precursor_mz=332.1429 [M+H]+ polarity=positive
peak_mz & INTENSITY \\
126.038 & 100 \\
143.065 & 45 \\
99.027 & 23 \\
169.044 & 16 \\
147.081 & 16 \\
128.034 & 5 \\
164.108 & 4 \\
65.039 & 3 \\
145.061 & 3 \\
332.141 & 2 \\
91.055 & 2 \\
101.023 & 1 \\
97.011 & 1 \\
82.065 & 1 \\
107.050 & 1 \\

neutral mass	331.1354
formula	C17H21N3O2S
fragments	169.044 C7H9N2OS+, 143.065 C6H11N2S+, 126.038 C6H8NS+
smiles	CCc1cnc(CNC(=O)NCCc2ccc3c(c2)CCO3)s1
instrument	Bruker timsTOF Pro 2
collision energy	stepped 20/40/60 eV
ccs	170.3
